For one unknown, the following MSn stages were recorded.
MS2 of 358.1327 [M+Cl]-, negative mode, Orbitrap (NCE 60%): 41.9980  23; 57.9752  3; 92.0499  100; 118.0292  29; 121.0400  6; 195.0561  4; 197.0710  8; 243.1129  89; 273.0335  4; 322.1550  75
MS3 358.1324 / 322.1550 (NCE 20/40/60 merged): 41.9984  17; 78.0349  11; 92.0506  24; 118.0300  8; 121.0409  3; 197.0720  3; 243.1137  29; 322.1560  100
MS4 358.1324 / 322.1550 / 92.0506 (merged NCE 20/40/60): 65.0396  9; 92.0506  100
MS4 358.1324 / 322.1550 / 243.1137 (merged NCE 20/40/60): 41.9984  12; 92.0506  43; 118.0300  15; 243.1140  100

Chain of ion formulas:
C19H21ClN3O2-, minus ClH gives C19H20N3O2-, minus C13H14N2O2 gives C6H6N-
C19H21ClN3O2-, minus ClH gives C19H20N3O2-, minus C5H5N gives C14H15N2O2-
Determine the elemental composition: C19H21N3O2
Best-matching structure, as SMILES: O=C(Nc1cccc(C(=O)NC2CCCCC2)c1)c1cccnc1
